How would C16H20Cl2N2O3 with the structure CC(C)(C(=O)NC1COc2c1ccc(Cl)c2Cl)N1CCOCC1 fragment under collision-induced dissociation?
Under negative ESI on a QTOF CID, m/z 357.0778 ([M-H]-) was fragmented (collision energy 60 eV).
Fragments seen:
strong, 30-100%: [185.9517 [C7H2Cl2NO-]]
medium, 5-30%: [200.9729 191.0289 173.9646 [C7H4Cl2O-] 160.9572 [C6H3Cl2O-] 108.0437 [C6H6NO-]]
weak, 0-5%: [164.9957]
CCS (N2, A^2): 189.5
